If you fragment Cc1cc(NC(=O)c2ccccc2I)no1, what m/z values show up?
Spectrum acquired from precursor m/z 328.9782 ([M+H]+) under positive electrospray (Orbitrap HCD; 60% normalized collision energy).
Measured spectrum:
76.0300(140),94.0405(999),104.0247(69),202.9341(29),220.9444(87),230.9294(815)
